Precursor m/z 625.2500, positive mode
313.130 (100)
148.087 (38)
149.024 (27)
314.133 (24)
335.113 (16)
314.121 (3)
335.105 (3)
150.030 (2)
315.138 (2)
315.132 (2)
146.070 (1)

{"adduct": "[2M+H]+", "formula": "C16H16N4O3", "fragments": "313.130 C16H17N4O3+; 149.024 C8H5O3+; 148.087 C8H10N3+", "smiles": "C1CCC(c2ccc(N)nn2)N1C(=O)c1ccc2c(c1)OCO2", "name": "6-[1-(1,3-dioxaindane-5-carbonyl)pyrrolidin-2-yl]pyridazin-3-amine", "instrument": "Bruker timsTOF Pro 2", "collision_energy": "stepped 20/40/60 eV", "ccs": "263.3"}
